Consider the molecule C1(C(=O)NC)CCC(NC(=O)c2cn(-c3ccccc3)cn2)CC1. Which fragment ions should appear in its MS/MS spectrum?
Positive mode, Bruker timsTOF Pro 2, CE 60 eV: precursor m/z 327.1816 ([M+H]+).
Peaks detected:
- over 30%: 116.0502, 171.0559
- 5 to 30%: 77.0396, 89.0394, 104.0501, 143.0609
- up to 5%: 92.0503, 142.0528, 189.0664
CCS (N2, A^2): 183.1
